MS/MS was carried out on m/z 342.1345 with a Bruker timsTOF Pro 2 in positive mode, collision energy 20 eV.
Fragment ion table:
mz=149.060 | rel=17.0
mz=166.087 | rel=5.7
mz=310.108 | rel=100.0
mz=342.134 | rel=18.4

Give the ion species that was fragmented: [M+H]+. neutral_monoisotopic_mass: 341.1263. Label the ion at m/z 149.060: C9H9O2+. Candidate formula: C19H19NO5. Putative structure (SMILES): COC(=O)c1ccc(C)c(NC(=O)Cc2ccc3c(c2)OCCO3)c1.
